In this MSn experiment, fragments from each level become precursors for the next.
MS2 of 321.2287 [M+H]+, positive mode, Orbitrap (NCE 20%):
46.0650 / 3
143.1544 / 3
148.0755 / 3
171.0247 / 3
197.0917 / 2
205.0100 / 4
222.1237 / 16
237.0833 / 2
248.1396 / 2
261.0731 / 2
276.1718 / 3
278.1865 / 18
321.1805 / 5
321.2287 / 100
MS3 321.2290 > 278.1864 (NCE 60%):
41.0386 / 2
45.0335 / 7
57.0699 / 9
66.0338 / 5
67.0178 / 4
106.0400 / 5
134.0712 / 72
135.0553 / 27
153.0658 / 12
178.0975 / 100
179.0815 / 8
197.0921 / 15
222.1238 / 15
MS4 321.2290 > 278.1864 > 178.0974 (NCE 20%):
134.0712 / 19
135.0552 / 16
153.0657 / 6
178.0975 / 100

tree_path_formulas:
C17H29N4O2+ -(C2H5N)-> C15H24N3O2+ -(C6H12O)-> C9H12N3O+
Formula	C17H28N4O2
Smiles	N1(CC(C)C)CCN(C(=O)c2n[nH]c3c2CC(C)OC3C)CC1
